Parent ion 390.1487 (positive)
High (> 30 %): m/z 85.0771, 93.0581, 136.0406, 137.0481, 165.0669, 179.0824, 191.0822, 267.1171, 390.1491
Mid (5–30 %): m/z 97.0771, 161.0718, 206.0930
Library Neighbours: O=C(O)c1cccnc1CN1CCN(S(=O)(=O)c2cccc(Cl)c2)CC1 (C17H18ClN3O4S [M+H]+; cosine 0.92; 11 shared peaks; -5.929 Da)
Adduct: [M+H]+
Formula: C19H23N3O4S
Fragments: 267.1171 C13H19N2O2S+; 137.0481 C7H7NO2+; 85.0771 C4H9N2+
Name: 2-{[4-(3,4-dimethylbenzenesulfonyl)piperazin-1-yl]methyl}pyridine-3-carboxylic acid
Smiles: O=S(=O)(c1ccc(C)c(C)c1)N1CCN(Cc2ncccc2C(=O)O)CC1
Instrument: Bruker timsTOF Pro 2
Collision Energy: 40 eV
Ccs: 196.4
